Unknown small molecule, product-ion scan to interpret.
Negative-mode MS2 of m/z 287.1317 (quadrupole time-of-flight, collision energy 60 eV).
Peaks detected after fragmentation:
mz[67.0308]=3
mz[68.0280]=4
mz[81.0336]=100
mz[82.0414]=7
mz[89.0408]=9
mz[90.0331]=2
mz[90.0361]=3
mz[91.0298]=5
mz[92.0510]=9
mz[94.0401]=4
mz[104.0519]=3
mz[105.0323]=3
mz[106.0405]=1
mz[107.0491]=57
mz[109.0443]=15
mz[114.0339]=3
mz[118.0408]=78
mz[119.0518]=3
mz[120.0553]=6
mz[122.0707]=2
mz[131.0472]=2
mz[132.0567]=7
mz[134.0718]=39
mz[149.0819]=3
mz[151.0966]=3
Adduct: [M-H]-
Precursor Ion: C15H16FN4O-
Formula: C15H17FN4O
Smiles: Cc1cc(F)ccc1C(=O)N1CCCCC1c1nc[nH]n1
